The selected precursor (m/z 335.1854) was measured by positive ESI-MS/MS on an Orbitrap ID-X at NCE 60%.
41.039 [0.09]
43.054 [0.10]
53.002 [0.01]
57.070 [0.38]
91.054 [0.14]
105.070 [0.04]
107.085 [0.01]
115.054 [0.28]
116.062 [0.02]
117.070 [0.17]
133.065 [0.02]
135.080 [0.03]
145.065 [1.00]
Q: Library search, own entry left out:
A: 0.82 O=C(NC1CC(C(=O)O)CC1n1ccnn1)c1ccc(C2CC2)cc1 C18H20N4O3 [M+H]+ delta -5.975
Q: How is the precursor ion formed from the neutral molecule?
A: [M+H]+
Q: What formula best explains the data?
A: C19H26O5
Q: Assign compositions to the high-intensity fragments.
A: 145.065 C10H9O+; 117.070 C9H9+; 115.054 C9H7+; 91.054 C7H7+; 57.070 C4H9+
Q: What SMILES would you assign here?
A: O(CC1(c2ccc(C)cc2OC(=O)C(C)CC)CO1)C(=O)C(C)C
